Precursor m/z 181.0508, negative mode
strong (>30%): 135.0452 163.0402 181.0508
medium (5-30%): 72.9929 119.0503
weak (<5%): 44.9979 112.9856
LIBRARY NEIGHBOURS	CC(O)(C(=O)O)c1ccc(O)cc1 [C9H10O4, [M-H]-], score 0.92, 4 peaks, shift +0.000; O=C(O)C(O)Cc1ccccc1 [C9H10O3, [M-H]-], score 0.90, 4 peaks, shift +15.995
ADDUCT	[M-H]-
NEUTRAL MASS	182.0579
CANDIDATE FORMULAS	C9H10O4 (+0.9 ppm), C7H12F2OS (+2.1 ppm)
FORMULA	C9H10O4
NEUTRAL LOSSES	H2O (water) to 163.0402, CH2O2 (formic acid (or H2O + CO)) to 135.0452
CLASS	Phenylpropanoids and polyketides > Phenylpropanoic acids
GROUPS	carboxylic acid; phenol; alcohol; benzene ring
SMILES	O=C(O)C(O)Cc1ccc(O)cc1
NAME	(+-)-3-(4-Hydroxyphenyl)lactic acid
REPORTED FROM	Homo sapiens
INSTRUMENT	Orbitrap ID-X
COLLISION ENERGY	20% (normalized)
